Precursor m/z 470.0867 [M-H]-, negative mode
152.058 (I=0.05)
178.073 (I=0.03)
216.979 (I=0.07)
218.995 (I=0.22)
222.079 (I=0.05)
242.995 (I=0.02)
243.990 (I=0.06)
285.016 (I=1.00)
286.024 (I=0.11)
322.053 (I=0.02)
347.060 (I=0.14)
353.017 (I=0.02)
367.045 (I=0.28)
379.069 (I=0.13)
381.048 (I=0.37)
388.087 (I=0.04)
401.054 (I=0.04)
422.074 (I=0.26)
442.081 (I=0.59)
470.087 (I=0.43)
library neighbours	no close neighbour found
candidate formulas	C25H20F3NOS2 (+0.3 ppm), C16H21ClF3N5O4S (-3.2 ppm), C13H25Cl2F2N5O5S (+3.9 ppm), C17H19F2N7O3S2 (-4.1 ppm), C13H19ClFN7O9 (+4.9 ppm); 183 CHNOPSFCl formulas within 5 ppm
formula	C17H19F2N7O3S2
smiles	Cc1nc(NC(=O)NCCc2nnn(CCF)n2)sc1-c1ccc(S(C)(=O)=O)c(F)c1
name	NVP-QAV-572
instrument	Orbitrap ID-X
collision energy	NCE 20%
